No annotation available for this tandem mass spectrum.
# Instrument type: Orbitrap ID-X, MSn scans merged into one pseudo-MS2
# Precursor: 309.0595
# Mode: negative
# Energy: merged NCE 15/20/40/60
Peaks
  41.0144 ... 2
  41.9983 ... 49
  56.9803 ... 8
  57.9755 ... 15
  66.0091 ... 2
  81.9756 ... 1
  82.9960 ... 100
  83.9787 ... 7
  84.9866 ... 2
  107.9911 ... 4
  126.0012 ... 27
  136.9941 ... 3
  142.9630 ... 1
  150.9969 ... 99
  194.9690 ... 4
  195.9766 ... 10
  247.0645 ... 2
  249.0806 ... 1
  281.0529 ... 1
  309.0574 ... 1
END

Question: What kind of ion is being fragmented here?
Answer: [M-H]-
Question: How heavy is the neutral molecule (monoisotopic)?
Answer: 310.0671
Question: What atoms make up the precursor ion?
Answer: C11H13N6OS2-
Question: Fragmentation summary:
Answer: 107.9911 C5H2NS-, 83.9787 C2N2S-, 82.9960 C4H3S-, 57.9755 CNS-, 41.9983 CNO-
Question: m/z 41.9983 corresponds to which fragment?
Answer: CNO-
Question: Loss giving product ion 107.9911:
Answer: C6H11N5OS
Question: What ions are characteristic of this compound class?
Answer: 41.9983 = cyanate
Question: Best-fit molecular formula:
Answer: C11H14N6OS2
Question: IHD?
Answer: 8
Question: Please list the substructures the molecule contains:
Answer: amide; thiophene
Question: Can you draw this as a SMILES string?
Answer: CCCCn1nnc(NC(=S)NC(=O)c2cccs2)n1
